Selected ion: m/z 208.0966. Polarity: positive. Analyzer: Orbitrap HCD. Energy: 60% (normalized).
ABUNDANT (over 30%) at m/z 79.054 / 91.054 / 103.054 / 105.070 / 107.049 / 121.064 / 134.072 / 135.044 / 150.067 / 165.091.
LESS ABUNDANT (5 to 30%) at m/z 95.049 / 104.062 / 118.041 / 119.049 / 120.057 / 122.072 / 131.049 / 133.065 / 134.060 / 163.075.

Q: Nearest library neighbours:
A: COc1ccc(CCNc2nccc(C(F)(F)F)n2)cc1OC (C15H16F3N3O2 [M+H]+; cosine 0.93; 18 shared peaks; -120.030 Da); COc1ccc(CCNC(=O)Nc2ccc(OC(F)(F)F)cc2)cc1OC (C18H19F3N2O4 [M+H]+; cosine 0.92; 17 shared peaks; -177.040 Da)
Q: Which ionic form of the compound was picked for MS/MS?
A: [M+H]+
Q: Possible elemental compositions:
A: C9H15F2NS (0.0 ppm), C11H13NO3 (-1.1 ppm), C5H14N5O2P (+3.9 ppm); 4 CHNOPSFCl formulas within 5 ppm
Q: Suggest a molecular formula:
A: C11H13NO3
Q: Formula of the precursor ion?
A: C11H14NO3+
Q: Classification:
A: Organoheterocyclic compounds / Isoquinolines and derivatives
Q: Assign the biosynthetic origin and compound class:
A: Alkaloids / Pseudoalkaloids
Q: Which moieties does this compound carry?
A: lactam; methoxy; benzene ring
Q: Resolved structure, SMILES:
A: COc1cc2c(cc1OC)C(=O)NCC2
Q: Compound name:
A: Corydaldine
